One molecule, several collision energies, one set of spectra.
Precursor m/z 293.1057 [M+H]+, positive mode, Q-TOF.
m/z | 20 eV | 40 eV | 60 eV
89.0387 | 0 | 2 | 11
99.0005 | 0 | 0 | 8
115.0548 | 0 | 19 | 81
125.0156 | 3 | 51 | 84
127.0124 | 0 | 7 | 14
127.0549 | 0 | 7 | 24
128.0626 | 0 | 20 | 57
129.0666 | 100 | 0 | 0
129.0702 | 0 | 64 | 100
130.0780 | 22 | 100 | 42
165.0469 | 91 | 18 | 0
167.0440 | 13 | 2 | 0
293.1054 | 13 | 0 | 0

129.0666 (C5H9N2O2+) rules the low-energy spectrum, and 129.0702 (C10H9+) rules the high-energy one.
Fragments: 165.0469 C10H10Cl+, 130.0780 C10H10+, 129.0702 C10H9+, 129.0666 C5H9N2O2+, 128.0626 C10H8+, 127.0549 C10H7+, 125.0156 C7H6Cl+, 115.0548 C9H7+
Formula: C15H17ClN2O2
Smiles: CC1C(=O)N(C2CC(c3ccc(Cl)cc3)C2)C(=O)N1C
